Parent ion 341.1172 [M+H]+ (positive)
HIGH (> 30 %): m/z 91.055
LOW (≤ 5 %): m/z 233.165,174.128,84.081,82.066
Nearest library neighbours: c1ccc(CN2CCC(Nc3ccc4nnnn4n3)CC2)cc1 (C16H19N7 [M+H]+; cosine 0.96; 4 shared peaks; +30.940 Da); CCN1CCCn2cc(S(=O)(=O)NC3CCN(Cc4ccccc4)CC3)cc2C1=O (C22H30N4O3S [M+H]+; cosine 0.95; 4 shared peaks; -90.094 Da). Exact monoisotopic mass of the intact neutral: 340.1093. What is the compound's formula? C15H20N2O5S. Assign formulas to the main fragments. 91.055 C7H7+, 82.066 C5H8N+. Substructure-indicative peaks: 91.055 = benzyl/tropylium. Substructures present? carboxylic acid; amide; sulfonamide; benzene ring; piperidine. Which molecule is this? 2-[(1-phenylmethanesulfonylpiperidin-4-yl)carbamoyl]acetic acid. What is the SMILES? O=C(O)CC(=O)NC1CCN(S(=O)(=O)Cc2ccccc2)CC1. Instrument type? Bruker timsTOF Pro 2. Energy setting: 40 eV. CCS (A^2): 175.4.
